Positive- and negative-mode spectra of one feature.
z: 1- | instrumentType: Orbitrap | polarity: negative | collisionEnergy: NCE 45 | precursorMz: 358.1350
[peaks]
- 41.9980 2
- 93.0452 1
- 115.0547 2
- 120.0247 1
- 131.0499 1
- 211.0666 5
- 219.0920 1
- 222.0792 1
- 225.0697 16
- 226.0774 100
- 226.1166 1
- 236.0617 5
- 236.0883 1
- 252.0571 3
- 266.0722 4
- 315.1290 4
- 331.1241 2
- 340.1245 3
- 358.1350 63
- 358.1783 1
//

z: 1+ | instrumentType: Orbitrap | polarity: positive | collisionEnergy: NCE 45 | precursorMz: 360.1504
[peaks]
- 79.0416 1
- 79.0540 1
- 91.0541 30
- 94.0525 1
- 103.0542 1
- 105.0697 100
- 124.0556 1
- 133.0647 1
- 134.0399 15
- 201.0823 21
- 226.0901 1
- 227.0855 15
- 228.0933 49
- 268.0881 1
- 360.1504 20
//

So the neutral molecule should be 359.1423 from 358.1350 as [M-H]-, 359.1431 from 360.1504 as [M+H]+.
Formula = C22H18FN3O
Fragments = from the [M-H]- precursor, 236.0617 C14H7FN3-; 226.0774 C13H9FN3-; 211.0666 C13H8FN2-
Smiles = O=C(CCc1ccccc1)Nc1c(-c2ccc(F)cc2)nc2ccccn12
Name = N-[2-(4-fluorophenyl)imidazo[1,2-a]pyridin-3-yl]-3-phenylpropanamide
